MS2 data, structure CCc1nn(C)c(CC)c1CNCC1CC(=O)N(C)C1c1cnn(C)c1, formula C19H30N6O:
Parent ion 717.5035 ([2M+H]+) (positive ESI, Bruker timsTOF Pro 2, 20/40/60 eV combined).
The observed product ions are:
strong (>30%): 139.1231 [C8H15N2+] 151.1210 [C9H15N2+] 359.2572 [C19H31N6O+]
medium (5-30%): 178.0974 [C9H12N3O+]
weak (<5%): 95.0597 [C5H7N2+]
CCS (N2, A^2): 273.8
